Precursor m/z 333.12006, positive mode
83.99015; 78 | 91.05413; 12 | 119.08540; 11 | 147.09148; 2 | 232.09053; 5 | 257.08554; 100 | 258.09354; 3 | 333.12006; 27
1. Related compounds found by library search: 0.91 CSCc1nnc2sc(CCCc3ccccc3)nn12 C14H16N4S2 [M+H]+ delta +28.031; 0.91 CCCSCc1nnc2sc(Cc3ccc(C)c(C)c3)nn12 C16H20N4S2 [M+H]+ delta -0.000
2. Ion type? [M+H]+
3. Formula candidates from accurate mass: C16H20N4S2 (-0.5 ppm), C10H19F3N4O3S (-0.6 ppm), C21H14F2N2 (+0.8 ppm), C11H23F2N2O3PS (-2.2 ppm), C13H18F2N4O2S (+2.8 ppm); 35 CHNOPSFCl formulas within 5 ppm
4. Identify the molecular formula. C16H20N4S2
5. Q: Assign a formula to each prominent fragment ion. 257.08554 C13H13N4S+, 119.08540 C9H11+, 91.05413 C7H7+
6. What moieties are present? thioether, benzene ring
7. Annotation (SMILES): CCCSCc1nnc2sc(C(CC)c3ccccc3)nn12
8. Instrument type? Orbitrap ID-X
9. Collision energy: NCE 30%
